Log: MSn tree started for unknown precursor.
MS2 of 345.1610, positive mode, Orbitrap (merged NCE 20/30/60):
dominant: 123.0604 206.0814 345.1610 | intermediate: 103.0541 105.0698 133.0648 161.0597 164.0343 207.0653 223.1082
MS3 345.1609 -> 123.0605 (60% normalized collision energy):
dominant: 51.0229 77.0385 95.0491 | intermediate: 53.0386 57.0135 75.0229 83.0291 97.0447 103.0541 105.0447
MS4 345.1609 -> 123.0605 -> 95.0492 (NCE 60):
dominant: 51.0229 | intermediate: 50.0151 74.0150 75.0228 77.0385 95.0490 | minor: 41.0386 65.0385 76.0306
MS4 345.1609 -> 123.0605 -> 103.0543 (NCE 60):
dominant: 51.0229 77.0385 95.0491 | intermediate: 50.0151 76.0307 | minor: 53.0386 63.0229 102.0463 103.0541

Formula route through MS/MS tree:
C19H22FN2O3+ -(C11H14N2O3)-> C8H8F+ -(FH)-> C8H7+
1. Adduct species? [M+H]+
2. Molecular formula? C19H21FN2O3
3. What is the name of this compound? N-[(3-fluoro-4-methylphenyl)methyl]-7,7-dimethyl-4-oxo-4H,5H,6H,7H,8H-furo[3,2-c]azepine-3-carboxamide
4. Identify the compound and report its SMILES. Cc1ccc(CNC(=O)c2coc3c2C(=O)NCC(C)(C)C3)cc1F
